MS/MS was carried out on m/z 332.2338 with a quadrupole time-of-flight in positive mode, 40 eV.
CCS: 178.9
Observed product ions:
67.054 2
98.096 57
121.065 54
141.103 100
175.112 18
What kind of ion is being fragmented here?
[M+H]+
Neutral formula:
C19H29N3O2
Compound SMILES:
COc1ccc(C2(CNC(=O)NCC3CCNCC3)CCC2)cc1
